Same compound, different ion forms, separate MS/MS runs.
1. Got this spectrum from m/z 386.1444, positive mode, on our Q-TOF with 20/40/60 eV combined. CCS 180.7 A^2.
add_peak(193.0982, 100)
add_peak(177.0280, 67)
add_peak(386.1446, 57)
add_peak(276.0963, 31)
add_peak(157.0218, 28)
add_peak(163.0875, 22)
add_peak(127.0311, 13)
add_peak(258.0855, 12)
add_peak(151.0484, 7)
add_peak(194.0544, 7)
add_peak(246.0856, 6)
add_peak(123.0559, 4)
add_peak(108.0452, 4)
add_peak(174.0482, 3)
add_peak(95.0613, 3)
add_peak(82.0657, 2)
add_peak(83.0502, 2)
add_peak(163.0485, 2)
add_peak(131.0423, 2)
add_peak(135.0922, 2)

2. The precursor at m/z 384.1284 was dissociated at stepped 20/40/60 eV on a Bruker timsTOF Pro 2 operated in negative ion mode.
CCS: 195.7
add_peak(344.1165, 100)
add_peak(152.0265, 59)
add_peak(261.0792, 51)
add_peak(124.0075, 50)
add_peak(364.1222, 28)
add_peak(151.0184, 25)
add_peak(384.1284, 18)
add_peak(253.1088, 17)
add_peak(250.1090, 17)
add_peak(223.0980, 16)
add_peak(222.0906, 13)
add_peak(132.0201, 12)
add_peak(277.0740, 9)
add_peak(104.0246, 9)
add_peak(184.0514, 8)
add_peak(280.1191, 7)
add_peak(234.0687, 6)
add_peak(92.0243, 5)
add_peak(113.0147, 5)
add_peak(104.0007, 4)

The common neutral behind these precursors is 385.1371 from 386.1444 as [M+H]+; 385.1357 from 384.1284 as [M-H]-.
Formula: C16H18F3N5O3
Annotated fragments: from the [M-H]- precursor, 364.1222 C16H16F2N5O3-, 344.1165 C16H15FN5O3-, 280.1191 C15H14N5O-, 152.0265 C6H3FN3O-, 104.0246 C5H2N3-
Structure, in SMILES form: O=C(NC1(c2nc(C3CC3)no2)CCOCC1)c1ccnn1CC(F)(F)F
